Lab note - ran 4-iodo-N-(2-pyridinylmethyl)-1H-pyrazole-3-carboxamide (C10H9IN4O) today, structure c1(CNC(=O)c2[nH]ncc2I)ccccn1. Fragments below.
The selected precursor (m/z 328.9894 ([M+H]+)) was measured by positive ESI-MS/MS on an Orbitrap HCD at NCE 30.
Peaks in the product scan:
high (30-100%) | 110.0598 / 310.9789
mid (5-30%) | 92.0493 / 109.0758 / 184.0743 / 220.9207 / 328.9893
low (0-5%) | 311.9632
